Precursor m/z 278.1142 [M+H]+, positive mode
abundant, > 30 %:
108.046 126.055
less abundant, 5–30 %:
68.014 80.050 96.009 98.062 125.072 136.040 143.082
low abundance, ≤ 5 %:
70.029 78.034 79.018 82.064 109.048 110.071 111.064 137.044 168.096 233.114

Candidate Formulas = C8H18F3N3O2S (-0.9 ppm), C13H15N3O4 (+2.4 ppm), C9H19F3NO3P (+5.3 ppm), C8H16ClN7O2 (+5.5 ppm), C7H17F2N3O6 (-5.8 ppm); 22 CHNOPSFCl formulas within 10 ppm
Formula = C13H15N3O4
Fragments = 136.040 C7H6NO2+, 126.055 C6H8NO2+, 125.072 C6H9N2O+, 108.046 C6H6NO+, 98.062 C5H8NO+, 96.009 C4H2NO2+, 80.050 C5H6N+, 68.014 C3H2NO+
Rdbe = 8
Name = 3-cyclopropyl-N-[2-(2,5-dioxopyrrolidin-1-yl)ethyl]-1,2-oxazole-4-carboxamide
Smiles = c1(C2CC2)nocc1C(=O)NCCN1C(=O)CCC1=O
Instrument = Bruker timsTOF Pro 2
Collision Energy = 40 eV
